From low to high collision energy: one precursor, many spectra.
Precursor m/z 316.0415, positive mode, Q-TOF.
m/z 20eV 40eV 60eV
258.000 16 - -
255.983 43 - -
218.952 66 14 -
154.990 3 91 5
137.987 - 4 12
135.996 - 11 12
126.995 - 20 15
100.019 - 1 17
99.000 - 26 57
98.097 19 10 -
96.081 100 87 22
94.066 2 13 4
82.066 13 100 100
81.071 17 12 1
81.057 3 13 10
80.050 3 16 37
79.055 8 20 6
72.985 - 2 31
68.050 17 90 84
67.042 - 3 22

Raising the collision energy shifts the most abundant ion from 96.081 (C6H10N+) to 82.066 (C5H8N+).
Adduct	[M+H]+
Fragments	258.000 C10H9ClNO3S+; 255.983 C10H7ClNO3S+; 218.952 C7H4ClO4S+; 154.990 C7H4ClO2+; 126.995 C6H4ClO+; 98.097 C6H12N+; 96.081 C6H10N+; 94.066 C6H8N+
Formula	C13H14ClNO4S
Name	4-chloro-2-[cyclopropyl(prop-2-en-1-yl)sulfamoyl]benzoic acid
Smiles	C=CCN(C1CC1)S(=O)(=O)c1cc(Cl)ccc1C(=O)O
